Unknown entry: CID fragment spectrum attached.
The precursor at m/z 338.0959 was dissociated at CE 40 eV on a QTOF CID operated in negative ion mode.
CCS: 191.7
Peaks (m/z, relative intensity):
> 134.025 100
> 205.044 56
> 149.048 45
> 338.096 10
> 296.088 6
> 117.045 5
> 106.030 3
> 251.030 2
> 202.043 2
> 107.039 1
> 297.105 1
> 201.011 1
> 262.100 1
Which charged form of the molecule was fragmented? [M-H]-
Give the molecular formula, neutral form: C18H17N3O2S
What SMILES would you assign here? CC(=O)Nc1ccc(Oc2ncnc3sc4c(c23)CCCC4)cc1
Any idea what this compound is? N-(4-{8-thia-4,6-diazatricyclo[7.4.0.0,2,7]trideca-1(9),2,4,6-tetraen-3-yloxy}phenyl)acetamide
